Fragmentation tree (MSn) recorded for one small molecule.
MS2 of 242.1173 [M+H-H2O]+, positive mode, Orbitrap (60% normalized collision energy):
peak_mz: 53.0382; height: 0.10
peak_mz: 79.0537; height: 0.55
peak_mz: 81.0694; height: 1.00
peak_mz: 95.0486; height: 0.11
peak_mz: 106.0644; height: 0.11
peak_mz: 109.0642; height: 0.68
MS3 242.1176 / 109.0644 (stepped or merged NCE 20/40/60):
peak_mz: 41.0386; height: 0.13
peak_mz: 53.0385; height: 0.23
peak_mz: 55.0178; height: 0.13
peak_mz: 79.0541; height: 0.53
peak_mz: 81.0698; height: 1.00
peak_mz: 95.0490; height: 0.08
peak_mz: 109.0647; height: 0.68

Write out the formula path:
C15H16NO2+, minus C8H7NO gives C7H9O+
Question: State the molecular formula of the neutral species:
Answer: C15H17NO3
Question: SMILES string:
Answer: c1(C)ccc(NC(=O)C2C3CCCC32)cc1C(=O)O
